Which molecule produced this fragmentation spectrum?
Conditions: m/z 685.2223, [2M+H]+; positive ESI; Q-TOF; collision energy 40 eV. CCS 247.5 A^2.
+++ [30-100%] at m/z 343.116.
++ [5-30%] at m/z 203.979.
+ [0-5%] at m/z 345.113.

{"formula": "C15H22N2O3S2", "smiles": "Cc1cc(S(N)(=O)=O)sc1C(=O)N1CCCC2CCCCC21"}
